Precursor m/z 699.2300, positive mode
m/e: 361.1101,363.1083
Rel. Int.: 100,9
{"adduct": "[2M+Na]+", "formula": "C18H18N4OS", "fragments": "361.1101 C18H18N4NaOS+", "instrument": "Bruker timsTOF Pro 2", "collision_energy": "40 eV", "ccs": "267.9"}
